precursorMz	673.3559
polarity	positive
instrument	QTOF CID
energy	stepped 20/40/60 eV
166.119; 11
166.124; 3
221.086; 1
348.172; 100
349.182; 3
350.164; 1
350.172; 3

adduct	[2M+Na]+
formula	C16H27N3O2S
groups	alcohol, urea, thiazole
smiles	Cc1csc(CCCNC(=O)N(C)CC2CCCCC2O)n1
